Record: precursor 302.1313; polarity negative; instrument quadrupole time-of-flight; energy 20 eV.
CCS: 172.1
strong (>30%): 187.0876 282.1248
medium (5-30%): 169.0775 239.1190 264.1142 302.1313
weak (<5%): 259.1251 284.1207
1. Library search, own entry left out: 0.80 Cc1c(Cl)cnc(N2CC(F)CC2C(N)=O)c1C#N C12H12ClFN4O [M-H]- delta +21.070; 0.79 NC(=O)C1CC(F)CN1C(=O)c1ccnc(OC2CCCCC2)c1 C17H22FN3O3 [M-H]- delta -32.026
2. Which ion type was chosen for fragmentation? [M-H]-
3. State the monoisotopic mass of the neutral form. 303.1383
4. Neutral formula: C16H18FN3O2
5. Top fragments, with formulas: 282.1248 C16H16N3O2-, 264.1142 C16H14N3O-, 239.1190 C15H15N2O-, 187.0876 C11H11N2O-, 169.0775 C11H9N2-
6. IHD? 9
7. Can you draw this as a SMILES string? Cc1cc(C)c2cc(C(=O)N3CC(F)CC3C(N)=O)[nH]c2c1
8. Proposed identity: (2S,4R)-1-(4,6-dimethyl-1H-indole-2-carbonyl)-4-fluoropyrrolidine-2-carboxamide
